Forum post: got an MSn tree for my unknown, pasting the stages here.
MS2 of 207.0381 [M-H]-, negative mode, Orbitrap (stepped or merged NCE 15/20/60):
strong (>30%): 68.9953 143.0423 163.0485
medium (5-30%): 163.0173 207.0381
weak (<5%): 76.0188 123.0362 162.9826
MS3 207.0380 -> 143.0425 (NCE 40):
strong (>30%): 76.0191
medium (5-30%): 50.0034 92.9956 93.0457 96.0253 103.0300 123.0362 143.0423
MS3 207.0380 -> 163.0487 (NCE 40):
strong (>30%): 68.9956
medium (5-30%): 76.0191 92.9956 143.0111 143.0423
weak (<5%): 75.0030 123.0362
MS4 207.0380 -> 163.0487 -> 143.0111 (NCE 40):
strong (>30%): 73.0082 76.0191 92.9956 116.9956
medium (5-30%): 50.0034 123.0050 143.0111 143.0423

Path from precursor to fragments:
C7H6F3N2O2- -(CHFO2)-> C6H5F2N2-
C7H6F3N2O2- -(CO2)-> C6H6F3N2-
{"formula": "C7H7F3N2O2", "smiles": "Cc1cc(C(F)(F)F)nn1CC(=O)O"}
